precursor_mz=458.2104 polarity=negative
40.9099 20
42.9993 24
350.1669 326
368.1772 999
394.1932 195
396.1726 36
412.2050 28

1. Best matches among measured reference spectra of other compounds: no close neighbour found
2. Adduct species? [M+HCOO]-
3. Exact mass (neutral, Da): 413.2122
4. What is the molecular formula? C21H28BN3O5
5. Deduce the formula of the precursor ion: C22H29BN3O7-
6. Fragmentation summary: 396.1726 C20H23BN3O5-; 394.1932 C21H25BN3O4-; 368.1772 C19H23BN3O4-; 350.1669 C19H21BN3O3-
7. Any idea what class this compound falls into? Amino acids, peptides, and analogues
8. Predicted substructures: amide; alcohol; benzene ring; pyridine
9. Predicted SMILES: N(C(=O)c1cccc(-c2ccccc2)n1)C(C(=O)NC(CC(C)C)B(O)O)C(C)O
10. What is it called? Delanzomib
11. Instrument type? Orbitrap ID-X
12. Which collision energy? merged NCE 15/20/60
